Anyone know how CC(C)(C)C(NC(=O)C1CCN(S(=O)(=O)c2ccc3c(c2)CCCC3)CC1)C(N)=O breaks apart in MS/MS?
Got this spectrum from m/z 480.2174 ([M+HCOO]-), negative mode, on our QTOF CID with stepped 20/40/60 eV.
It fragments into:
[146.0981 2]
[193.1344 5]
[195.0491 13]
[210.0602 42]
[434.2131 100]
CCS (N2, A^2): 214.3
